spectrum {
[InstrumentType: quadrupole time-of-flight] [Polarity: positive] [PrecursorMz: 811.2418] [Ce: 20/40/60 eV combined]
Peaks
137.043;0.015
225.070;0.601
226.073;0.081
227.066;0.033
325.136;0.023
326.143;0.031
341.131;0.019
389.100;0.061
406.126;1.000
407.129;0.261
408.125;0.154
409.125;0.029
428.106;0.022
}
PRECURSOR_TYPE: [2M+H]+. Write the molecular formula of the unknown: C19H23N3O3S2. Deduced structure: CC1Cc2cc(S(N)(=O)=O)ccc2N1CC(=O)N1CCCC1c1cccs1.
